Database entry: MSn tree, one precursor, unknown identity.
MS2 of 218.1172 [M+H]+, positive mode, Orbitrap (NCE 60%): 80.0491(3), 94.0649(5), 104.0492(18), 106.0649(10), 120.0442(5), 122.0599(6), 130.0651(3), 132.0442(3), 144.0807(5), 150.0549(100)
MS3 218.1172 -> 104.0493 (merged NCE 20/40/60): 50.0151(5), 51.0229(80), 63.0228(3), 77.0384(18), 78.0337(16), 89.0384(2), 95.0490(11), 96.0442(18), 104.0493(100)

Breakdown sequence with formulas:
C13H16NO2+ -(C6H10O2)-> C7H6N+
Question: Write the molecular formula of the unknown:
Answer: C13H15NO2
Question: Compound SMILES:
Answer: O=C(O)C1(c2cccnc2)CC2(CCC2)C1
